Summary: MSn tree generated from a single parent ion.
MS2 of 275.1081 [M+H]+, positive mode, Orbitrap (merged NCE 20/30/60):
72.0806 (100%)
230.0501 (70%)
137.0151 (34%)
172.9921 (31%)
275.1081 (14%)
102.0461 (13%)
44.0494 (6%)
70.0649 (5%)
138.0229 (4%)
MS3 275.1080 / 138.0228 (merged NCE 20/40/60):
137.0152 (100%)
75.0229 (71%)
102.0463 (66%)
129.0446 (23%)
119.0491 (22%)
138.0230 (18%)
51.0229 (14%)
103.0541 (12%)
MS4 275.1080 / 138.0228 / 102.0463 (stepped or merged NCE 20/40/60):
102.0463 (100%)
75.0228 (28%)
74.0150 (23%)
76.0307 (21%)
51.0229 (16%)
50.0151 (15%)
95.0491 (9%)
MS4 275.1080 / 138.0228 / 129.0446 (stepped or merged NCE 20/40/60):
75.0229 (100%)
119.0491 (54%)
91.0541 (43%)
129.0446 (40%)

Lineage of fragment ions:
C13H21Cl2N2+, minus C5H14ClN2 gives C8H7Cl+, minus ClH gives C8H6+
State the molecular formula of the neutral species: C13H20Cl2N2. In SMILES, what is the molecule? CN(C)CCN(C)CCc1ccc(Cl)c(Cl)c1.
